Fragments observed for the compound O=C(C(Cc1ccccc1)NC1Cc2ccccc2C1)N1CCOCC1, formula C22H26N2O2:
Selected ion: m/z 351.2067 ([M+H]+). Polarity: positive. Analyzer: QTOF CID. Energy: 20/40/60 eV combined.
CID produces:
<pre>
[117.070,100] (C9H9+)
[236.144,95] (C17H18N+)
[351.208,55] (C22H27N2O2+)
[120.081,47] (C8H10N+)
[115.055,24] (C9H7+)
[91.054,11] (C7H7+)
[103.055,8] (C8H7+)
</pre>
